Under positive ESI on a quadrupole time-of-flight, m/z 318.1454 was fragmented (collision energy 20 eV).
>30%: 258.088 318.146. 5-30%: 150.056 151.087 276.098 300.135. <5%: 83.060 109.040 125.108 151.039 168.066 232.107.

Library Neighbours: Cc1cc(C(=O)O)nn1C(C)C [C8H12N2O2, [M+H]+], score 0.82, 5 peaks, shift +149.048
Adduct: [M+H]+
Candidate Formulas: C16H19N3O4 (+1.8 ppm), C14H21F2N3OS (+2.5 ppm), C9H24FN5O2S2 (+8.1 ppm); 41 CHNOPSFCl formulas within 10 ppm
Formula: C16H19N3O4
Smiles: COc1cc(NC(=O)c2cn(C(C)C)nc2C)ccc1C(=O)O
